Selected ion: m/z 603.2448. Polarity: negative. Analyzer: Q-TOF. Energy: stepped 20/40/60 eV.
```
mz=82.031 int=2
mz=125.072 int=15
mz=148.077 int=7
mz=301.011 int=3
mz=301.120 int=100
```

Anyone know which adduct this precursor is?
[2M-H]-
From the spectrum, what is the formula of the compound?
C16H18N2O4
functional_groups:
carboxylic acid; amide; benzene ring
Which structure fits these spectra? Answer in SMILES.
CCc1cc(CNC(=O)CCc2ccc(C(=O)O)cc2)on1
